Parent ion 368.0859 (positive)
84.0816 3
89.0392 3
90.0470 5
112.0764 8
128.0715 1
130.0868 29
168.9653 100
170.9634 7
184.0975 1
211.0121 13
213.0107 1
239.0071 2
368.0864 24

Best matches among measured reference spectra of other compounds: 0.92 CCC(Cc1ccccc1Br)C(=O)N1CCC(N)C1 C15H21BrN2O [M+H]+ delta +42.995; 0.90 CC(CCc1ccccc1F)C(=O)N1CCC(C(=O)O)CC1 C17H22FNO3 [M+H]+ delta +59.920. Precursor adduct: [M+H]+. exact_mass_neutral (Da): 367.0783. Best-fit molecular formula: C17H22BrNO3. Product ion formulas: 211.0121 C10H12Br+; 168.9653 C7H6Br+; 130.0868 C6H12NO2+; 112.0764 C6H10NO+; 90.0470 C7H6+; 89.0392 C7H5+. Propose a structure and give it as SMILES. CCC(Cc1ccccc1Br)C(=O)N1CCC(C(=O)O)CC1. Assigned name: 1-{2-[(2-bromophenyl)methyl]butanoyl}piperidine-4-carboxylic acid. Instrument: Bruker timsTOF Pro 2. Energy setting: 20/40/60 eV combined. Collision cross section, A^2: 171.9.
